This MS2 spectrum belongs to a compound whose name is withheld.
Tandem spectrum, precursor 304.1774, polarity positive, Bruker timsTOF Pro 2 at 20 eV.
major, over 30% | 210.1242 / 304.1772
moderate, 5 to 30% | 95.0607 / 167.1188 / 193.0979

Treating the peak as [M+H]+ leaves a neutral of 304.1774 - 1.0073 = 303.1701 Da.
How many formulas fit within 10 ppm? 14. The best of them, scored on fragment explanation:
C12H22FN5O3 -1.8 ppm, 100%
C15H21N5O2 +2.0 ppm, 100%
C13H26N3O3P -3.5 ppm, 86%
C10H22ClN9 +4.8 ppm, 88%
Tied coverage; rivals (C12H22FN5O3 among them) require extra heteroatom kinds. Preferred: C15H21N5O2, +2.0 ppm, RDBE 8.
Product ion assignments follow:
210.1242 C10H16N3O2+, loss of C5H6N2
193.0979 C10H13N2O2+, loss of C5H9N3
167.1188 C9H15N2O+, loss of C6H7N3O
95.0607 C5H7N2+, loss of C10H15N3O2
Answer: C15H21N5O2, CCn1ccnc1C1OCCC1C(=O)NC(C)c1cn[nH]c1
